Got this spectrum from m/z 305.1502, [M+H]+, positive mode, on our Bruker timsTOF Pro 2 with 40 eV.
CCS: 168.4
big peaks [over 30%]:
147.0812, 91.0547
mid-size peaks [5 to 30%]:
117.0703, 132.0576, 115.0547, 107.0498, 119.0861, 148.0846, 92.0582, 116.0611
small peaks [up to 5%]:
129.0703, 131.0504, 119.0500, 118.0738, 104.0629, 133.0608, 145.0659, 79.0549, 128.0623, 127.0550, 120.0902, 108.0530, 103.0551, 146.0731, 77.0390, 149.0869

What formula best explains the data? C16H20N2O4
Compound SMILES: COc1cccc(C2(C(=O)N3CCOC(C(N)=O)C3)CC2)c1
Identified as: 4-[1-(3-methoxyphenyl)cyclopropanecarbonyl]morpholine-2-carboxamide
